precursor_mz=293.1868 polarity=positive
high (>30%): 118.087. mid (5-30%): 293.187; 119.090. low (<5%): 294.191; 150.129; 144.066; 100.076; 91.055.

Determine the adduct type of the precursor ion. [M+H]+
Mass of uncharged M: 292.1787
Candidate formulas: C14H29O4P (-2.8 ppm), C16H24N2O3 (+2.8 ppm), C10H25N6O2P (+6.4 ppm); 14 CHNOPSFCl formulas within 10 ppm
So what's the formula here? C16H24N2O3
Exercise: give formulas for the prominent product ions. 144.066 C6H10NO3+, 118.087 C5H12NO2+, 100.076 C5H10NO+
Motif-indicating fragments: 100.076 = methylene-morpholinium
Canonical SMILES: CCC(CNC(=O)N1CCOC(CO)C1)c1ccccc1
Instrument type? Bruker timsTOF Pro 2
Which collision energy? 20 eV
CCS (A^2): 165.0
